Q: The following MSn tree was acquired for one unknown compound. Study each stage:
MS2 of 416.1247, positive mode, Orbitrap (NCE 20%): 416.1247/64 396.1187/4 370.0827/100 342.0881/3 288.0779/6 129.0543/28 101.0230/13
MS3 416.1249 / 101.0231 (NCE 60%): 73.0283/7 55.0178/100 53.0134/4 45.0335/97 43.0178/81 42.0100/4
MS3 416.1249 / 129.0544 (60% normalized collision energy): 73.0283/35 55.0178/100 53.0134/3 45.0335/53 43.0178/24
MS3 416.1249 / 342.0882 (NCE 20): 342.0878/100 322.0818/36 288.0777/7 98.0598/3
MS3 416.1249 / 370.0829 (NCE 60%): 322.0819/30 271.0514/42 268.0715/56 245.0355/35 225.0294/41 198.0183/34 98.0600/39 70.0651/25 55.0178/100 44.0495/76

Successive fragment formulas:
C18H21F3N3O3S+, minus C3H6O2 gives C15H15F3N3OS+
C18H21F3N3O3S+, minus C2H6O gives C16H15F3N3O2S+
What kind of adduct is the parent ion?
[M+H]+
Suggest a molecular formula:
C18H20F3N3O3S
Connectivity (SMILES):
CCOC(=O)CCC(=O)N1CCN(c2nc3c(C(F)(F)F)cccc3s2)CC1
